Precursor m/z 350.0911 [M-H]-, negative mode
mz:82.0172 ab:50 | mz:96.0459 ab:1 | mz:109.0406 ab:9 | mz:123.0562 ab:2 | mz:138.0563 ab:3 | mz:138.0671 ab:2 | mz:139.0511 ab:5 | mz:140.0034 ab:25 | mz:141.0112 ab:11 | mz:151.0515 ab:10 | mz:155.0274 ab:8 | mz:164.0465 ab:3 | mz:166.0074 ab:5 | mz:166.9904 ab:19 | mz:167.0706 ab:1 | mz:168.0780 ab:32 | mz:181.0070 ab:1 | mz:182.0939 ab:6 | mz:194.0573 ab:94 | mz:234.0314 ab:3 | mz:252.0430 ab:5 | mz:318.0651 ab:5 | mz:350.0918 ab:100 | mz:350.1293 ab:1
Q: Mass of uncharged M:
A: 351.0986
Q: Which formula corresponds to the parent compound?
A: C16H18ClN3O4
Q: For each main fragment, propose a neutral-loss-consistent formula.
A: 194.0573 C8H8N3O3-, 168.0780 C7H10N3O2-, 166.9904 C8H4ClO2-, 151.0515 C7H7N2O2-, 141.0112 C7H6ClO-
Q: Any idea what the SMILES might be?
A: COc1cccc(Cl)c1CC(=O)NC1COCC1Oc1cn[nH]c1
Q: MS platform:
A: Bruker timsTOF Pro 2
Q: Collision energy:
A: 20/40/60 eV combined
Q: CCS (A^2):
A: 174.9
